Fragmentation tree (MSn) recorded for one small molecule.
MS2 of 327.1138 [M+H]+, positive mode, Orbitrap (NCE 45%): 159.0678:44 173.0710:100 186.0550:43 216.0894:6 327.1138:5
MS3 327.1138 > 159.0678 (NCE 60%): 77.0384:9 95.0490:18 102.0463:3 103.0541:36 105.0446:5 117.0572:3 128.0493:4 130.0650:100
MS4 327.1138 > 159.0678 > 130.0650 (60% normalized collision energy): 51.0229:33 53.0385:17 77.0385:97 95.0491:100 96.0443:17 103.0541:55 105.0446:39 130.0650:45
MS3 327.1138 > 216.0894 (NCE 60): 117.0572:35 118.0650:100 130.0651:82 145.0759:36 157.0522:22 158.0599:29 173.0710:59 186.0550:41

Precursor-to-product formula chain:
C18H16FN2O3+ -(C8H7FNO2)-> C10H9NO+ -(CHO)-> C9H8N+
C18H16FN2O3+ -(C6H4FO)-> C12H12N2O2+
Provide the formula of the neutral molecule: C18H15FN2O3. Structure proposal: O=C(COc1ccc(F)cc1)NCc1ccnc(-c2ccco2)c1.
